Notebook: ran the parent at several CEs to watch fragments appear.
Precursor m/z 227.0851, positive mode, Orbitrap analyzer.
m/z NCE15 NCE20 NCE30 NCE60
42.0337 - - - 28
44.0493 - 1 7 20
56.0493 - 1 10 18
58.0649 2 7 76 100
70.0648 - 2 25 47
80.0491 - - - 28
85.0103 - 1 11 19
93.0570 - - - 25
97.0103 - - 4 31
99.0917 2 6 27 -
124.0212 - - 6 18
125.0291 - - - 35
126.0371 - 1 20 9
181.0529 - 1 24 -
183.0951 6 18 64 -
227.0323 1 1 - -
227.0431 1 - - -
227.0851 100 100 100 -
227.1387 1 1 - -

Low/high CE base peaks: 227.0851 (C10H15N2O2S+) / 58.0649 (C3H8N+).
{"adduct": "[M+H]+", "fragments": "183.0951 C9H15N2S+; 126.0371 C6H8NS+; 125.0291 C6H7NS+; 124.0212 C6H6NS+; 99.0917 C5H11N2+; 85.0103 C4H5S+; 80.0491 C5H6N+; 70.0648 C4H8N+", "formula": "C10H14N2O2S", "smiles": "CN1CCN(c2ccc(C(=O)O)s2)CC1"}
